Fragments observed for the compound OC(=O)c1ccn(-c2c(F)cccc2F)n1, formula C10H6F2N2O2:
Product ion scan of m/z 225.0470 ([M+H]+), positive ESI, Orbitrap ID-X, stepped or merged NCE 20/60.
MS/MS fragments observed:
big peaks, 30-100%	225.047
mid-size peaks, 5-30%	179.042, 152.031, 141.026, 139.023, 63.023
small peaks, 0-5%	207.037, 140.031, 131.030, 125.020, 113.020, 111.024
